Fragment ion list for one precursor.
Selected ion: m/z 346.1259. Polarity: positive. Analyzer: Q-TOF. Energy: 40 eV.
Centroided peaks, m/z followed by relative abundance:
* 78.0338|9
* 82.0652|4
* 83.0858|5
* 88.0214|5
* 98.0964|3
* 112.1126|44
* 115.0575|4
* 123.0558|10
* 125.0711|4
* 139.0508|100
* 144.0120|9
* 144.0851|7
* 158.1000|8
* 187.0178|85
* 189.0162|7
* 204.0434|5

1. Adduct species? [M+H]+
2. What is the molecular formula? C14H23N3O3S2
3. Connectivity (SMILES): CCC1(CC)CN(S(=O)(=O)c2cc(C(N)=O)n(C)c2)CCS1
4. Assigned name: 4-[(2,2-diethylthiomorpholin-4-yl)sulfonyl]-1-methyl-1H-pyrrole-2-carboxamide
